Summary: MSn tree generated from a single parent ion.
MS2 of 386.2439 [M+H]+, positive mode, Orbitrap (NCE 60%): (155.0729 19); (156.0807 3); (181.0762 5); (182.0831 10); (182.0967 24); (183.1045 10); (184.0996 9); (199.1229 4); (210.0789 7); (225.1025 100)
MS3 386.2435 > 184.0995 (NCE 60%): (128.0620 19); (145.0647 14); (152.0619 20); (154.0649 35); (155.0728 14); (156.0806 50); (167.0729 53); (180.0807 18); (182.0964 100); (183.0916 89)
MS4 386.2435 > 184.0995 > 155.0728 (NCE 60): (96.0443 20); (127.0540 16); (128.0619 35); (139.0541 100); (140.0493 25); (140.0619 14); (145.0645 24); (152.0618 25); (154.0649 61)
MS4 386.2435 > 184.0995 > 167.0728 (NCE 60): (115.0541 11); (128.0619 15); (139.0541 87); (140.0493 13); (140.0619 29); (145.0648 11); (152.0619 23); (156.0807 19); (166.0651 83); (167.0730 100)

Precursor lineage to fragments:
C22H32N3O3+ -(C10H20NO3)-> C12H12N2+ -(CH3N)-> C11H9N+
C22H32N3O3+ -(C10H20NO3)-> C12H12N2+ -(H3N)-> C12H9N+
1. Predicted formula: C22H31N3O3
2. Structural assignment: CC(NC(=O)NC(CO)CC(O)C(C)(C)C)c1ccc(-c2ccncc2)cc1
